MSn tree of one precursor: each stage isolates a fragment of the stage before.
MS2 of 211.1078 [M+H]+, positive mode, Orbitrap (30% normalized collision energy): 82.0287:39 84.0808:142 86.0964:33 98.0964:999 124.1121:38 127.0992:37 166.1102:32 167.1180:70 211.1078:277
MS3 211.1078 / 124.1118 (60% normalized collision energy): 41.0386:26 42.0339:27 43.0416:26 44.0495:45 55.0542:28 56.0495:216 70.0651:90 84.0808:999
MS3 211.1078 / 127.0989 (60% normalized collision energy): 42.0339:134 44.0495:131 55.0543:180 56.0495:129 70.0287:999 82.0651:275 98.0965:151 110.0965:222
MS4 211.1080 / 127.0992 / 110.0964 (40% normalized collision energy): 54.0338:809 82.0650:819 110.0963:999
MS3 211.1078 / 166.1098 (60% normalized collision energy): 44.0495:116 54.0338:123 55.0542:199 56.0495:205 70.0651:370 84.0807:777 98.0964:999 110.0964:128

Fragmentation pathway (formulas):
C10H15N2O3+, minus CHO2 gives C9H14N2O+
1. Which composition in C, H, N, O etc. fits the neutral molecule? C10H14N2O3
2. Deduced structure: O=C(O)c1cc(CN2CCCCC2)on1
